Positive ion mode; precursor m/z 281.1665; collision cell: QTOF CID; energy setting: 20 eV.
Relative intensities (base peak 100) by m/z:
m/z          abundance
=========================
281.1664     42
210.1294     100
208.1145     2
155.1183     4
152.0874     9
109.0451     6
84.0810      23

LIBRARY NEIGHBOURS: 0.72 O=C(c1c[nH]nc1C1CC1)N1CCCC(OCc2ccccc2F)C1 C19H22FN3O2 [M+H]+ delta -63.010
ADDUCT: [M+H]+
CANDIDATE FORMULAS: C8H21FN8S (-0.6 ppm), C17H25ClO (-0.6 ppm), C15H21FN2O2 (+1.8 ppm), C15H24N2OS (-6.1 ppm), C10H24N4O3S (+8.3 ppm); 12 CHNOPSFCl formulas within 10 ppm
FORMULA: C15H21FN2O2
PRECURSOR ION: C15H22FN2O2+
SMILES: c1(F)ccccc1COC1CCN(C(=O)C(C)N)CC1
